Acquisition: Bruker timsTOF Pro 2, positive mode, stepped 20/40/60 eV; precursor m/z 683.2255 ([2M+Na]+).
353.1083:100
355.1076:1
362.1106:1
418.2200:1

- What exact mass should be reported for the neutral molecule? 330.1191
- Composition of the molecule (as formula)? C15H17F3N2O3
